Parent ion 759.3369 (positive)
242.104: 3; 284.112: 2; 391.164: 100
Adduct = [2M+Na]+
Formula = C21H24N2O4
Instrument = Bruker timsTOF Pro 2
Collision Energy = 60 eV
Ccs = 279.1
